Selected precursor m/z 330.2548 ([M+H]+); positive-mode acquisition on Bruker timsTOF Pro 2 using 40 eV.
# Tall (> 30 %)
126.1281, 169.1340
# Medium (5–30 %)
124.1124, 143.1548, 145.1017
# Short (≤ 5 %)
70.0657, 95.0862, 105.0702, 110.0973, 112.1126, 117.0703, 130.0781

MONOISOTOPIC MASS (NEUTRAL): 329.2467. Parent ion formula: C20H32N3O+. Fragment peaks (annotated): 169.1340 C9H17N2O+, 145.1017 C11H13+, 143.1548 C8H19N2+, 126.1281 C8H16N+, 124.1124 C8H14N+, 95.0862 C7H11+. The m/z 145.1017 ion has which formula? C11H13+. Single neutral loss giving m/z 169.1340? C11H15N. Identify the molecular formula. C20H31N3O. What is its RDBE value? 7. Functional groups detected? tertiary amine, urea, benzene ring. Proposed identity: 1-[(1-methylazepan-3-yl)methyl]-3-[(1r,3r)-3-(2-methylphenyl)cyclobutyl]urea. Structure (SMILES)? C1C(NC(=O)NCC2CCCCN(C)C2)CC1c1ccccc1C.
